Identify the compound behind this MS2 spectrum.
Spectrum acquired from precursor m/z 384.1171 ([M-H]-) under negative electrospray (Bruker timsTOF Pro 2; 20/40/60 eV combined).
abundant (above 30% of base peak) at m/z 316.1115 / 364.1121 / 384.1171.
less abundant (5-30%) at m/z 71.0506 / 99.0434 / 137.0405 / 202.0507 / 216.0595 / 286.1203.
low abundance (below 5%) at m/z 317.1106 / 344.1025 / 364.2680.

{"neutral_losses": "FH (hydrogen fluoride) to 364.1121", "formula": "C17H18F3N3O4", "smiles": "c12cc(C(=O)N3CCOC(C4(O)CC4)C3)ccc1n(CC(F)(F)F)c(=O)[nH]2"}
